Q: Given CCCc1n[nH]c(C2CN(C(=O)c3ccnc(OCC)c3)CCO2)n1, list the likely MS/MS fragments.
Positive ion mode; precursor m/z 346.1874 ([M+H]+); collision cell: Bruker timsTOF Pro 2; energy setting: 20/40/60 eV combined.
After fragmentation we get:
66.0342 6
94.0290 16
122.0237 11
150.0556 23
193.0973 9
219.1245 12
247.1185 9
247.1544 6
254.0922 8
275.1505 12
318.1932 7
346.1875 100
Collision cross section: 187.0
